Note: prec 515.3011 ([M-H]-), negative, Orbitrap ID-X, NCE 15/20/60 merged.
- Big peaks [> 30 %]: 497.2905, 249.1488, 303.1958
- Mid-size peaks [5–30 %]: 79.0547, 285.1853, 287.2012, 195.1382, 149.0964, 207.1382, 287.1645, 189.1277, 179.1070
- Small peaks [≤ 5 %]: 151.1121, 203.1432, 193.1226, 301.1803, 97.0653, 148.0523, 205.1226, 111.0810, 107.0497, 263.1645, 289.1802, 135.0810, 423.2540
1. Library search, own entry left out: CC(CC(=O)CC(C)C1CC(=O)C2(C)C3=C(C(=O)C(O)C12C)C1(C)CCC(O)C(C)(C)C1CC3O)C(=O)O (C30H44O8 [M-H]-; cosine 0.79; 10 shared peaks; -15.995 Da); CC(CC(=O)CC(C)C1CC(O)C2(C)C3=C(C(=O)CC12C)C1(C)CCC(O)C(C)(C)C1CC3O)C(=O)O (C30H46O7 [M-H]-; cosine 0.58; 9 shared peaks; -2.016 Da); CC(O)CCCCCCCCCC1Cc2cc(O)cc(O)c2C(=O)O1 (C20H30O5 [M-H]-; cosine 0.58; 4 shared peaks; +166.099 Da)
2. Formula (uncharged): C30H44O7
3. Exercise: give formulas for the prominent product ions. 497.2905 C30H41O6-; 303.1958 C19H27O3-; 249.1488 C15H21O3-
4. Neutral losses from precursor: H2O (water) to 497.2905
5. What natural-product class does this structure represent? Terpenoids > Triterpenoids > Lanostane, Tirucallane and Euphane triterpenoids
6. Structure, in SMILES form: CC(CC(=O)CC(C)C1CC(=O)C2(C)C3=C(C(=O)CC12C)C1(C)CCC(O)C(C)(C)C1CC3O)C(=O)O
7. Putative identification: Ganoderic acid B
8. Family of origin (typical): Ganodermataceae
